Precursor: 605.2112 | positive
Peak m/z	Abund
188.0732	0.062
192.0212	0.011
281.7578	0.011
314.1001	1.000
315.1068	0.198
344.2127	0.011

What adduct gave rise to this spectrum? [2M+Na]+. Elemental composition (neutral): C15H17NO5. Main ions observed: 314.1001 C15H17NNaO5+. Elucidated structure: O=C(NC1CCCC1C(=O)O)c1ccc2c(c1)OCCO2. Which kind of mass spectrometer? Bruker timsTOF Pro 2. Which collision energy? 60 eV. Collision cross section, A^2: 287.8.
